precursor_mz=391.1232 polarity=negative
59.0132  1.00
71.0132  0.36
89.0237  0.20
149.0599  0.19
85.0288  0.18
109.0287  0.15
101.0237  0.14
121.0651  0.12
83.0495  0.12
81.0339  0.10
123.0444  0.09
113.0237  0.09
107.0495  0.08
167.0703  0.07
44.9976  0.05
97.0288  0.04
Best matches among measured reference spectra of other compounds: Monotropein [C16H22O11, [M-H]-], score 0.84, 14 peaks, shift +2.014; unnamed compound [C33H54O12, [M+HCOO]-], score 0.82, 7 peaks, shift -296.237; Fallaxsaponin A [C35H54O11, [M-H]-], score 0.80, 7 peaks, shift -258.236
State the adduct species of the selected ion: [M-H]-
Possible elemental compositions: C16H24O11 (-3.5 ppm), C22H21N2O3P (+3.8 ppm), C11H21N8O6P (-4.3 ppm); 74 CHNOPSFCl formulas within 5 ppm
Based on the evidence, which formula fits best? C16H24O11
Main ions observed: 149.0599 C9H9O2-, 121.0651 C8H9O-, 109.0287 C6H5O2-, 101.0237 C4H5O3-, 89.0237 C3H5O3-, 85.0288 C4H5O2-, 71.0132 C3H3O2-, 59.0132 C2H3O2-
Which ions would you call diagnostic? 113.0237 = hexuronic-acid or hexose ring fragment; 59.0132 = acetate or sugar cross-ring ion
Chemical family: Lipids and lipid-like molecules / Prenol lipids
Biosynthetic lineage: Terpenoids / Monoterpenoids / Iridoids monoterpenoids
Can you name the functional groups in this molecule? carboxylic acid, alcohol, glycoside
Any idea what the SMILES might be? CC1(O)CC(O)C2C(C(=O)O)=COC(OC3OC(CO)C(O)C(O)C3O)C21
What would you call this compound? Shanzhiside
Isolated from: Gardenia jasminoides, Barleria lupulina, Phlomoides hamosa and 4 more
MS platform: Orbitrap ID-X
CE: NCE 60
